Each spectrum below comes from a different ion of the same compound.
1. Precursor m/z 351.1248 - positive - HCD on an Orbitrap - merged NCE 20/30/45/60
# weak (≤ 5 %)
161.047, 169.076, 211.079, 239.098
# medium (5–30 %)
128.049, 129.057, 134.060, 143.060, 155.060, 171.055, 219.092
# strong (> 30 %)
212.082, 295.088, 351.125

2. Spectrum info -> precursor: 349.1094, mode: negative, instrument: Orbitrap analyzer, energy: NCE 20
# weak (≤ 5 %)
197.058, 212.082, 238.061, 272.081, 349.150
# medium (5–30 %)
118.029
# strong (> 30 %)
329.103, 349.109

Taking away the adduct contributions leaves 350.1175 from 351.1248 as [M+H]+; 350.1167 from 349.1094 as [M-H]-.
formula	C19H15FN4O2
fragments	from the [M-H]- precursor, 329.103 C19H13N4O2-, 238.061 C13H8N3O2-, 212.082 C12H10N3O-, 118.029 C7H4NO-
smiles	Cc1nnc(-c2ccc3ccn(CC(=O)Nc4ccccc4F)c3c2)o1
